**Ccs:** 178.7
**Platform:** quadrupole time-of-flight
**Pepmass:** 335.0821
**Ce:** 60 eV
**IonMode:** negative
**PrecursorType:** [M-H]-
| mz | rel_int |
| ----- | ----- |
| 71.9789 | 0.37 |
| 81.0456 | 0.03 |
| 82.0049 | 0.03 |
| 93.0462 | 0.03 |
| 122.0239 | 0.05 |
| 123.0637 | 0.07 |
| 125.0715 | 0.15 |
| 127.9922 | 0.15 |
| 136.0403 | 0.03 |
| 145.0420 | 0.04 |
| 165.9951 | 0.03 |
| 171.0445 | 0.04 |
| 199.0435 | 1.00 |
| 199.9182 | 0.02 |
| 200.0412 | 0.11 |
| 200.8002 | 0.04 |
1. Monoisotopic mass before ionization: 336.0892
2. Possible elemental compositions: C14H16N4O4S (+0.4 ppm), C9H14ClF5N6 (+1.5 ppm), C12H15F3N4O2S (+7.7 ppm); 93 CHNOPSFCl formulas within 10 ppm
3. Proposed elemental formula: C14H16N4O4S
4. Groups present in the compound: nitro; thioether; benzene ring
5. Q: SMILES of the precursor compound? O=c1[nH]nc(SCc2ccc([N+](=O)[O-])cc2)n1CC1CCCO1
